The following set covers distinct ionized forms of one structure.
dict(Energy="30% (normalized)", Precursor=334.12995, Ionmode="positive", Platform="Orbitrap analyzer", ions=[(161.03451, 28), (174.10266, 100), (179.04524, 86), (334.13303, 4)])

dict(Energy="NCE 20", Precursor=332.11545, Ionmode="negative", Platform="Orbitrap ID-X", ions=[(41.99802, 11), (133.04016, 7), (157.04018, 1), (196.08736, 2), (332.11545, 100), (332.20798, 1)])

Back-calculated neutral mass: 333.1227 from 334.12995 as [M+H]+, 333.1227 from 332.11545 as [M-H]-.
- Proposed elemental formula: C18H15N5O2
- What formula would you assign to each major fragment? from the [M+H]+ precursor, 174.10266 C10H12N3+, 161.03451 C8H5N2O2+
- What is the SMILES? Cc1ccn(-c2cccc(NC(=O)c3cc(-c4ccoc4)n[nH]3)c2)n1
